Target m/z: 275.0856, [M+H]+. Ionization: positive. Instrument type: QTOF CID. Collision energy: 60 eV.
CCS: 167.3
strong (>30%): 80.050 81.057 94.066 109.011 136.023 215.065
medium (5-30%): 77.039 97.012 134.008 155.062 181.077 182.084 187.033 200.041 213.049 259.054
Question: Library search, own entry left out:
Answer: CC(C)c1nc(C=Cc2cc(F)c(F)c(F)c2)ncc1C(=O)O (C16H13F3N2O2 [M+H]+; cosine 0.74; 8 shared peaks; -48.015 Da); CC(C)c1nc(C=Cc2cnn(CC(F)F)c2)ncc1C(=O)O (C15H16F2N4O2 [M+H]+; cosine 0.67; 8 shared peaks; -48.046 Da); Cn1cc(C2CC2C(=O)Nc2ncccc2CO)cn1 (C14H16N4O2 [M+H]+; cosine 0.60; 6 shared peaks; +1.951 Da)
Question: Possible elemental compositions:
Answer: C8H20Cl2N4S (-0.9 ppm), C14H14N2O2S (+2.6 ppm), C6H13ClF2N6O2 (+9.7 ppm); 40 CHNOPSFCl formulas within 10 ppm
Question: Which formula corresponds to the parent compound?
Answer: C14H14N2O2S
Question: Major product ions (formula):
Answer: 259.054 C13H11N2O2S+, 215.065 C12H11N2S+, 213.049 C12H9N2S+, 200.041 C11H8N2S+, 187.033 C10H7N2S+, 155.062 C10H7N2+, 109.011 C6H5S+
Question: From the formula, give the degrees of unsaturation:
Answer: 9
Question: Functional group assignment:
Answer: carboxylic acid, thiophene, pyrimidine
Question: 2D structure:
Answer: CC(C)c1nc(C=Cc2cccs2)ncc1C(=O)O
